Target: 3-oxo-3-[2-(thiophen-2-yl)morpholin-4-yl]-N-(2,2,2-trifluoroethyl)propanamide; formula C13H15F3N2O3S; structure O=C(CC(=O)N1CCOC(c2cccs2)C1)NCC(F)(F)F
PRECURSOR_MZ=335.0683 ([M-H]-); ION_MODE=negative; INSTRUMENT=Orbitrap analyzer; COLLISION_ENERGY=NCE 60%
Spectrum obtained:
41.0028/19;59.0133/59;68.9952/94;82.9956/72;84.0449/31;102.0156/25;122.0218/100;125.0061/66
